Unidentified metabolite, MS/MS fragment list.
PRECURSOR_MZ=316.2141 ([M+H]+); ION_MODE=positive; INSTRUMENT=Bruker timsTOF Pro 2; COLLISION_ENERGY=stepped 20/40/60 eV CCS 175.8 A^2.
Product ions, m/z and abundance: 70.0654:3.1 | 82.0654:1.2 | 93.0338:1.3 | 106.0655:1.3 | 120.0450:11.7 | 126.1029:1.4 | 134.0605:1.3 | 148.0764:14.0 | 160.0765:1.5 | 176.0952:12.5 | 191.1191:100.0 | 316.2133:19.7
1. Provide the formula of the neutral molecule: C17H25N5O
2. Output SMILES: CCCn1c(C)nnc1CN1CCN(c2ccccc2O)CC1
